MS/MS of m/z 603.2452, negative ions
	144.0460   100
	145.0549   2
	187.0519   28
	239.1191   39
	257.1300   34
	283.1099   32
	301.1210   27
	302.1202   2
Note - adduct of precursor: [2M-H]-
Theoretical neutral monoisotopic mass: 302.1267
Empirical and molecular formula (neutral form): C16H18N2O4
Which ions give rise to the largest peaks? 257.1300 C15H17N2O2-, 239.1191 C15H15N2O-, 144.0460 C9H6NO-
Structure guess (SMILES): CC(C)(CCC(=O)O)NC(=O)c1cc2ccccc2c(=O)[nH]1
Instrument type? Bruker timsTOF Pro 2
Which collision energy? 60 eV
Collision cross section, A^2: 231.6
